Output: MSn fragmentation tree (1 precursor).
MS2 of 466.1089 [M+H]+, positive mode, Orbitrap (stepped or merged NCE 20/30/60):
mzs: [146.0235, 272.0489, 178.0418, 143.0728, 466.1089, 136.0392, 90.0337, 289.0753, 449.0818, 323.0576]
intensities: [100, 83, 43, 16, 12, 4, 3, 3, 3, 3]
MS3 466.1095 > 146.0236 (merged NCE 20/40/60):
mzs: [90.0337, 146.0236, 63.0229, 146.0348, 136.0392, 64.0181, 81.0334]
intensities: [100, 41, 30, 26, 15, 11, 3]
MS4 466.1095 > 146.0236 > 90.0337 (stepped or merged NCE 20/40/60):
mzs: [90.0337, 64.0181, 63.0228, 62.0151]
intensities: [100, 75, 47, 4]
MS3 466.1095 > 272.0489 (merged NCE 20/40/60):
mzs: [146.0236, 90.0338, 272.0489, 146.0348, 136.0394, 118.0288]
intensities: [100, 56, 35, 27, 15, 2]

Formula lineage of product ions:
C23H21ClN5O2S+ -(C15H17ClN4S)-> C8H4NO2+ -(C2O2)-> C6H4N+
C23H21ClN5O2S+ -(C10H11ClN2)-> C13H10N3O2S+
Q: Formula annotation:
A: C23H20ClN5O2S
Q: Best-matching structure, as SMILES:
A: O=C(NCCc1c[nH]c2ccc(Cl)cc12)c1cccc(NC(=O)c2nnc(C3CC3)s2)c1
Q: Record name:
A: N-(3-{[2-(5-CHLORO-1H-INDOL-3-YL)ETHYL]CARBAMOYL}PHENYL)-5-CYCLOPROPYL-1,3,4-THIADIAZOLE-2-CARBOXAMIDE
